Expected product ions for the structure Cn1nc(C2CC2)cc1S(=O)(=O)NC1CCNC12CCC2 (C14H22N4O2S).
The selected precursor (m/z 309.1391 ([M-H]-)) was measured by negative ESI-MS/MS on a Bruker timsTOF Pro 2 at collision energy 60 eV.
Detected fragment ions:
63.9630:208 77.9654:999 78.9739:101 95.0621:163 121.0645:312 121.0776:686 134.0726:144 200.0497:839
